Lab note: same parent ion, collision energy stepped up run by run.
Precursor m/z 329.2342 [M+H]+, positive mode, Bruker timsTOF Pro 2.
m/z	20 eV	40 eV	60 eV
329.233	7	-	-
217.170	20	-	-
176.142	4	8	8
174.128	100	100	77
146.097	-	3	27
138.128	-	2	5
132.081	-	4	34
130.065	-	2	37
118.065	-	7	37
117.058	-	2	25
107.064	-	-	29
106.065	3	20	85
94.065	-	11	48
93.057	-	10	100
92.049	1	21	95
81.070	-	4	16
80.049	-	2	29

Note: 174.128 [C12H16N+] is the top peak at low CE, replaced by 93.057 [C6H7N+] once the energy is high.
- Assigned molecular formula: C19H28N4O
- Structure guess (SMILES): CC(NC(c1cccnc1)C1CCCCC1)c1nc(CCC)no1
- Compound: [cyclohexyl(pyridin-3-yl)methyl][1-(3-propyl-1,2,4-oxadiazol-5-yl)ethyl]amine
